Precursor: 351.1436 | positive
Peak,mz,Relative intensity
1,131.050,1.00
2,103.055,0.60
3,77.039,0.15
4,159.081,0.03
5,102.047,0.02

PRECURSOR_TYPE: [M+H]+. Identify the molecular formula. C17H17F3N4O. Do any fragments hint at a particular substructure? 77.039 = phenyl. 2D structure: O=C(c1ccc(C2CCC2)cc1)N1CCn2c(nnc2C(F)(F)F)C1. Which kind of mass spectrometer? Bruker timsTOF Pro 2. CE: 60 eV. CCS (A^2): 183.9.
